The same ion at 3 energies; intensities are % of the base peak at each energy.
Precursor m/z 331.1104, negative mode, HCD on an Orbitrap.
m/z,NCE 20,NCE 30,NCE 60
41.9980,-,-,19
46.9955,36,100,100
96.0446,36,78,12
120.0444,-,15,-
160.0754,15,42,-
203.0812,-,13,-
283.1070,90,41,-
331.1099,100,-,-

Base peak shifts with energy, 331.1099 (C17H19N2O3S-) first, then 46.9955 (CH3S-) at the top of the ramp.
- Identify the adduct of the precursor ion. [M-H]-
- Annotated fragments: 283.1070 C16H15N2O3-, 203.0812 C11H11N2O2-, 160.0754 C10H10NO-, 120.0444 C7H6NO-, 96.0446 C5H6NO-, 46.9955 CH3S-, 41.9980 CNO-
- Proposed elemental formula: C17H20N2O3S
- Proposed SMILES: CSCCC(NC(=O)c1ccccc1)C(=O)NCc1ccco1
